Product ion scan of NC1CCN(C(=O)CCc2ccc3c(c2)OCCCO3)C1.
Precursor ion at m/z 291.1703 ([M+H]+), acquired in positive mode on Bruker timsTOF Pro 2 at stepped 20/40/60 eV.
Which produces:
70.066/61,77.039/32,87.092/273,123.045/49,135.045/198,163.076/444,291.171/999
